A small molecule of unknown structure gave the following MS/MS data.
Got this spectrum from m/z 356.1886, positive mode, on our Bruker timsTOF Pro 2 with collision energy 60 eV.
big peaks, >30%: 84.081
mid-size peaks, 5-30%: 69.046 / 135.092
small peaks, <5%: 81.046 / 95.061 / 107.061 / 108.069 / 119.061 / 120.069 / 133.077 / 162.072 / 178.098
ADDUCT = [M+H]+
FORMULA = C19H22FN5O
SMILES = O=C(NCCc1c[nH]c2cc(F)ccc12)N1CCCCC1c1ncc[nH]1
